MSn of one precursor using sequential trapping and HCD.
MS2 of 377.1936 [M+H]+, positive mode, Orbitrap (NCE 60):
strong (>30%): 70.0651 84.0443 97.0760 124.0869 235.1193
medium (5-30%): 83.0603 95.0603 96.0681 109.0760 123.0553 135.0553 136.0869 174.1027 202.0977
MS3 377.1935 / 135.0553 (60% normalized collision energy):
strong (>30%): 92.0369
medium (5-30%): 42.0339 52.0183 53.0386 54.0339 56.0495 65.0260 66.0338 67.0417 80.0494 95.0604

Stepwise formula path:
C17H25N6O4+, minus C10H18N4O3 gives C7H7N2O+
formula: C17H24N6O4
name: L-Prolinamide,5-oxo-L-prolyl-3-methyl-L-histidyl-
smiles: C(c1cncn1C)C(NC(=O)C1CCC(=O)N1)C(=O)N1CCCC1C(N)=O
